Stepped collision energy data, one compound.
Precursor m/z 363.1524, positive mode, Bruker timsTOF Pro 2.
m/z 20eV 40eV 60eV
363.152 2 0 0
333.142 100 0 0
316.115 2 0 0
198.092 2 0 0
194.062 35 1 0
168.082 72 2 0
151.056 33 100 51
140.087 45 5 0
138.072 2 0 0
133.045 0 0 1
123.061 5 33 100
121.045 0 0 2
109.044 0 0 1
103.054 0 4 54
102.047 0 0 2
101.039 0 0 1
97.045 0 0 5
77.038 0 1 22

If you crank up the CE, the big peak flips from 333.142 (C18H19F2N2O2+) to 123.061 (C8H8F+).
Identify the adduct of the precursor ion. [M+H]+. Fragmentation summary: 333.142 C18H19F2N2O2+; 168.082 C9H11FNO+; 151.056 C9H8FO+; 140.087 C8H11FN+; 123.061 C8H8F+; 103.054 C8H7+; 77.038 C6H5+. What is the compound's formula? C19H20F2N2O3. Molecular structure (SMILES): O=C(NCCc1ccccc1F)NCCc1cc(F)cc2c1OCOC2.
